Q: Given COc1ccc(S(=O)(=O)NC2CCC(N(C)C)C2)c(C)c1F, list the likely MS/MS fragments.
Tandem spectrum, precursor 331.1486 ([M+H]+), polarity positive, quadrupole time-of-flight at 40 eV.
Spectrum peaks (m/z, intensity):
above 30% of base peak: 112.113	139.056	155.051	203.018
5-30%: 109.046	110.097	167.062	331.149
CCS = 173.6
